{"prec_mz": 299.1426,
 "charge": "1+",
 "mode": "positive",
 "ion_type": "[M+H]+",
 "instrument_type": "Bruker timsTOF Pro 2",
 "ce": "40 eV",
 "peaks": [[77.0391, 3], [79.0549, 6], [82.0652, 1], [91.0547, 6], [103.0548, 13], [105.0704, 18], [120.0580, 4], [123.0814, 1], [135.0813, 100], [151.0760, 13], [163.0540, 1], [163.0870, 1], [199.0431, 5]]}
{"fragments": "199.0431 C9H11O3S+, 135.0813 C9H11O+, 105.0704 C8H9+, 103.0548 C8H7+, 91.0547 C7H7+", "diagnostic_ions": "77.0391 = phenyl", "formula": "C14H22N2O3S", "smiles": "COc1cc(C)c(S(=O)(=O)N2CCCC(N)C2)c(C)c1"}
